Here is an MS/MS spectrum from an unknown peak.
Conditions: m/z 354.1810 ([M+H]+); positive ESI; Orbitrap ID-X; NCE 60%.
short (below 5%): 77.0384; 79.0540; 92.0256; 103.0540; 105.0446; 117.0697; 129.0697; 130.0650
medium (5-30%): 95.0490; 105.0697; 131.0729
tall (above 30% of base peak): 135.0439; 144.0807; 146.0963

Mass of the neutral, [M+H]+ basis: 354.1810 - 1.0073 = 353.1737 Da
Q: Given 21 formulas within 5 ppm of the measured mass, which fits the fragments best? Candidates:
C20H23N3O3 -0.6 ppm, 100%
C15H24ClN7O +1.8 ppm, 71%
C14H24N7O2P +2.3 ppm, 100%
C13H20FN9O2 +3.8 ppm, 100%
C17H24FN3O4 -3.9 ppm, 100%
Fragment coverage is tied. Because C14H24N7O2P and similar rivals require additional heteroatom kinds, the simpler C20H23N3O3 is chosen (-0.6 ppm; RDBE 11).
Product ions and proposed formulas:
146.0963 C10H12N+, loss of C10H12N2O3
144.0807 C10H10N+, loss of C10H14N2O3
135.0439 C8H7O2+, loss of C12H17N3O; methylenedioxybenzyl or methoxybenzoyl
131.0729 C9H9N+, loss of C11H15N2O3
130.0650 C9H8N+, loss of C11H16N2O3
105.0697 C8H9+, loss of C12H15N3O3
95.0490 C6H7O+, loss of C14H17N3O2
Cleavage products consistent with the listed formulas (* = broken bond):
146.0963 *C1CN(C)Cc2ccccc21
144.0807 *C1CN(C)Cc2ccccc21
135.0439 *C(=O)c1ccccc1OC
131.0729 *C1CN(*)Cc2ccccc21
These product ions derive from C1C(NC(=O)CNC(=O)c2ccccc2OC)c2ccccc2CN1C, molecular formula C20H23N3O3.
